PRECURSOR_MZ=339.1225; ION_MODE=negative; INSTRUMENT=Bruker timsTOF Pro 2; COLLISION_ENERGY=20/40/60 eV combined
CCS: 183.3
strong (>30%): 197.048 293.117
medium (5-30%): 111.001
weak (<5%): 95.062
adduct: [M+HCOO]-
formula: C14H19ClN4O
neutral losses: CH2O2 (formic acid from the adduct) to 293.117
groups: amide, guanidine, benzene ring, aryl chloride
smiles: c1cc(C(=O)NCCN=C(N)NCC2CC2)ccc1Cl
name: N-[2-({amino[(cyclopropylmethyl)amino]methylidene}amino)ethyl]-4-chlorobenzamide
